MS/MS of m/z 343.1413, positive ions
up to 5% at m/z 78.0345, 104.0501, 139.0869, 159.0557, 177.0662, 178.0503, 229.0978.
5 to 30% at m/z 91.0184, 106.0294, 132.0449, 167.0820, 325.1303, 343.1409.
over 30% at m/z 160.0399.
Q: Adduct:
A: [M+H]+
Q: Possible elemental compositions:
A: C11H20F2N4O6 (-3.1 ppm), C17H18N4O4 (+3.6 ppm), C19H25Cl2F (+6.7 ppm); 67 CHNOPSFCl formulas within 10 ppm
Q: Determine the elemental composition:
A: C17H18N4O4
Q: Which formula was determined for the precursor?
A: C17H19N4O4+
Q: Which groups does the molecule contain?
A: amide; benzene ring; pyrazole
Q: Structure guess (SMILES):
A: Cc1nc2c(C(=O)NC3COCC3Oc3cnn(C)c3)cccc2o1
Q: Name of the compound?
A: 2-methyl-N-[(3S,4S)-4-[(1-methyl-1H-pyrazol-4-yl)oxy]oxolan-3-yl]-1,3-benzoxazole-4-carboxamide
Q: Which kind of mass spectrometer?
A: Bruker timsTOF Pro 2
Q: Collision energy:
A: stepped 20/40/60 eV
Q: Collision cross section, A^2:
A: 172.6
